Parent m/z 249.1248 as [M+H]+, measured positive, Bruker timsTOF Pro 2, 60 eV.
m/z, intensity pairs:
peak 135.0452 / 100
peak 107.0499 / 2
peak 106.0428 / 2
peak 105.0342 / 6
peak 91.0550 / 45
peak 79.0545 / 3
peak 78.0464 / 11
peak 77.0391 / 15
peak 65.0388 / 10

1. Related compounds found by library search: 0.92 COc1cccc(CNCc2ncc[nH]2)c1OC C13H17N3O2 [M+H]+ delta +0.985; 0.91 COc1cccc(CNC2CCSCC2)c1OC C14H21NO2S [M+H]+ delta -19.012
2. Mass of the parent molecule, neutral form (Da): 248.1161
3. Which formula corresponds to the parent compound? C13H16N2O3
4. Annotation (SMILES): COc1cccc(CNc2cc(C)on2)c1OC
5. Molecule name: N-[(2,3-dimethoxyphenyl)methyl]-5-methyl-1,2-oxazol-3-amine
